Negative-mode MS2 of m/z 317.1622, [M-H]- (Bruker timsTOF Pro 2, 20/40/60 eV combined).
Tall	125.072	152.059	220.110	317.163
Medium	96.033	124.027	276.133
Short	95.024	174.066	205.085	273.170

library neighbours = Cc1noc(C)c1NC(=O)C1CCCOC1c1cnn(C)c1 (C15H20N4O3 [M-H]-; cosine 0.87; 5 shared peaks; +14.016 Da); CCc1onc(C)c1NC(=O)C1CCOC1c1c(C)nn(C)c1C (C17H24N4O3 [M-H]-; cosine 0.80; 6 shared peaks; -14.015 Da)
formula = C16H22N4O3
fragments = 276.133 C14H18N3O3-; 174.066 C9H8N3O-; 152.059 C7H8N2O2-; 125.072 C6H9N2O-; 124.027 C5H4N2O2-; 96.033 C4H4N2O-
smiles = CCc1onc(C)c1NC(=O)C1CCCOC1c1cnn(C)c1
